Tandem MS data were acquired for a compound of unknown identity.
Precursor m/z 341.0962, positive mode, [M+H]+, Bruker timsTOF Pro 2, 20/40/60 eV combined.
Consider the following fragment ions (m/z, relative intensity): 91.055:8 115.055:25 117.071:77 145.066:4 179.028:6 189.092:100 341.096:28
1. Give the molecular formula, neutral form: C18H16N2O3S
2. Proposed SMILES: O=C(OCCn1cnc2ccsc2c1=O)C1(c2ccccc2)CC1
